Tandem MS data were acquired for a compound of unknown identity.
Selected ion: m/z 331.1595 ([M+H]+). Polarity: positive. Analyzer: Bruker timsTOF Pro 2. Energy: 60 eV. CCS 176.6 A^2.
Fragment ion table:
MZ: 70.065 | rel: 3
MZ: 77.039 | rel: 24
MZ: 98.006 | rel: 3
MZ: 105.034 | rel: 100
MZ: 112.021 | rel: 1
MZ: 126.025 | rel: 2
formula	C17H22N4OS
smiles	CN(Cc1csc(CNC(=O)c2ccccc2)n1)C1CC(N)C1
